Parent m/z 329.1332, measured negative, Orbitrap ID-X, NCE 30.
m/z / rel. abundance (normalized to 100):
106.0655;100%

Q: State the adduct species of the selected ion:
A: [M-H]-
Q: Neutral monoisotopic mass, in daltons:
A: 330.1402
Q: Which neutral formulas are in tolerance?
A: C10H24ClFN6OS (0.0 ppm), C16H16F2N6 (+0.1 ppm), C18H22N2O2S (+0.8 ppm); 30 CHNOPSFCl formulas within 5 ppm
Q: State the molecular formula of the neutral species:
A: C18H22N2O2S
Q: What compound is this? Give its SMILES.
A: c1(NC(=O)NCC2(c3cccs3)CCOCC2)ccccc1C
